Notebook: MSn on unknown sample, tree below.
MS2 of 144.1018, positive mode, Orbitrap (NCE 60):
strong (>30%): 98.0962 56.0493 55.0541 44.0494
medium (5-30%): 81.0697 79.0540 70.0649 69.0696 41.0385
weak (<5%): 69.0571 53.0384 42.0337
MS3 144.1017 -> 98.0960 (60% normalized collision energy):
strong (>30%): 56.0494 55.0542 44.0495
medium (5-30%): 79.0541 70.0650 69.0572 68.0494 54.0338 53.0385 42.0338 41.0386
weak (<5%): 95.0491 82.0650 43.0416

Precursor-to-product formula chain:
C7H14NO2+ -(CH2O2)-> C6H12N+
In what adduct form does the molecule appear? [M+H]+
Candidate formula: C7H13NO2
SMILES: O=C(O)C1CCCCCN1
Any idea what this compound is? azepane-2-carboxylic acid
